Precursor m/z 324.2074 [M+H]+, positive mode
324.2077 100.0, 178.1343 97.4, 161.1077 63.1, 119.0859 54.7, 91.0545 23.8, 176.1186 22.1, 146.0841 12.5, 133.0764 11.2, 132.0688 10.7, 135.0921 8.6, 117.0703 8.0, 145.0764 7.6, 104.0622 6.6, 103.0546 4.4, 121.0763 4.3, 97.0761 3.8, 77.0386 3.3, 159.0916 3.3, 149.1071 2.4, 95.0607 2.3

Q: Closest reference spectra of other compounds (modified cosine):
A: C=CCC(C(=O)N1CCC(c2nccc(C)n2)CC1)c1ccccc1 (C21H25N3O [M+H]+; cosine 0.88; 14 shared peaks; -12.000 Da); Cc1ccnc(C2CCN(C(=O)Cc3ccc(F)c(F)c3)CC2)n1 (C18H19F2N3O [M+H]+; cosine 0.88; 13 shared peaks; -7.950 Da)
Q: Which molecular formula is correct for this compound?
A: C20H25N3O
Q: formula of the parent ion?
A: C20H26N3O+
Q: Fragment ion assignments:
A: 178.1343 C10H16N3+; 161.1077 C10H13N2+; 119.0859 C9H11+
Q: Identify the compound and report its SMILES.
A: CCc1ccc(CC(=O)N2CCC(c3nccc(C)n3)CC2)cc1
Q: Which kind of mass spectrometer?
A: Bruker timsTOF Pro 2
Q: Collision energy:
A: 20/40/60 eV combined
Q: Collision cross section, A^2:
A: 185.6
